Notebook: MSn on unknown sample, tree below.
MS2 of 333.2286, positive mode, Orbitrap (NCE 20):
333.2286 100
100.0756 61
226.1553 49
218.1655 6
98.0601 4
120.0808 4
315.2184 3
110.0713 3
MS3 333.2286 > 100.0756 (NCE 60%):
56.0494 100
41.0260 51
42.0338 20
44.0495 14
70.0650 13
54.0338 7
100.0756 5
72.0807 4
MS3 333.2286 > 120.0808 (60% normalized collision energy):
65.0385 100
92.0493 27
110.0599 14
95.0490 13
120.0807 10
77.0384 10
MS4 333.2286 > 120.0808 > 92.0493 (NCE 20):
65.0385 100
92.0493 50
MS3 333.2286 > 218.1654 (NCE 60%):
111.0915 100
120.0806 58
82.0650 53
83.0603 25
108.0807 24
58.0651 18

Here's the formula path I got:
C18H29N4O2+ -(C13H19N3O)-> C5H10NO+
C18H29N4O2+ -(C10H19N3O2)-> C8H10N+ -(C2H4)-> C6H6N+
C18H29N4O2+ -(C5H9NO2)-> C13H20N3+
Give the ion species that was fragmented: [M+H]+
Anyone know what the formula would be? C18H28N4O2
In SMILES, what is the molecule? C1CN(CCc2cccc(C)n2)CCN1C(=O)CN1CCOCC1
